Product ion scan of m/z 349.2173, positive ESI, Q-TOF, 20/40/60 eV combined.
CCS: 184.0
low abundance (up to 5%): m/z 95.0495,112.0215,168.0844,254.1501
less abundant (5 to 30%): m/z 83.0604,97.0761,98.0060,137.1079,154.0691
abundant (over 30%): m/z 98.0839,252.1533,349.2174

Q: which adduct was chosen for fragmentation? [M+H]+
Exact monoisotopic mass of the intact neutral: 348.2096
Which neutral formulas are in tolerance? C11H27F3N6O3 (+1.0 ppm), C17H28N6S (+1.2 ppm), C14H26F2N6O2 (+4.3 ppm), C14H32N6S2 (-8.5 ppm); 28 CHNOPSFCl formulas within 10 ppm
Which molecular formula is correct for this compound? C17H28N6S
Proposed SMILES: CCn1ncnc1CN1CCN(Cc2csc(C(C)(C)C)n2)CC1
